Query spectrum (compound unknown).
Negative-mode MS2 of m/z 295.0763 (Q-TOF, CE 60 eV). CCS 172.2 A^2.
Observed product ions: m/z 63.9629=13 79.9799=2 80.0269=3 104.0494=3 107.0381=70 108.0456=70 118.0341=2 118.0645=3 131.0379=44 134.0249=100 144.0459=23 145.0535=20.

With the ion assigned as [M-H]-, the free molecule has mass 295.0763 + 1.0073 = 296.0836.
Neutral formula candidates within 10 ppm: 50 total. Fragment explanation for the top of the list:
C11H10F2N6O2 +0.8 ppm, 96%
C12H14FN4O2P -0.9 ppm, 96%
C13H16N2O4S +1.7 ppm, 100%
C8H11F3N6O3 -3.0 ppm, 96%
C13H16N2O4S accounts for m/z 63.9629 as O2S-, something the runner-up C11H10F2N6O2 cannot do.
Fragments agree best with C13H16N2O4S, which has 7 rings plus double bonds and a +1.7 ppm error.
Working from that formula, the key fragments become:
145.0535 C9H7NO-, loss of C4H8NO3S
144.0459 C9H6NO-, loss of C4H9NO3S
134.0249 C7H4NO2-, loss of C6H11NO2S
131.0379 C8H5NO-, loss of C5H10NO3S
108.0456 C6H6NO-, loss of C7H9NO3S
107.0381 C6H5NO-, loss of C7H10NO3S
63.9629 O2S-, loss of C13H15N2O2
Assign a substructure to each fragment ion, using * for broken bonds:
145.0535 *Nc1cccc(OCC#C)c1
144.0459 *Nc1cccc(OCC#C)c1
134.0249 *Oc1cccc(NC(*)=O)c1
131.0379 *CC(=O)Nc1cccc(*)c1
Pretty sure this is 2-ethanesulfonamido-N-[3-(prop-2-yn-1-yloxy)phenyl]acetamide, C13H16N2O4S, SMILES C#CCOc1cccc(NC(=O)CNS(=O)(=O)CC)c1.
